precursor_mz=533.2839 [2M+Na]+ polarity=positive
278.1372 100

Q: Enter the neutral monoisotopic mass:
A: 255.1471
Q: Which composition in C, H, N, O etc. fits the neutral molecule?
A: C13H21NO4
Q: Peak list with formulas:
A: 278.1372 C13H21NNaO4+
Q: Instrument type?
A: Bruker timsTOF Pro 2
Q: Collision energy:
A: 60 eV
Q: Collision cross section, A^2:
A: 215.1
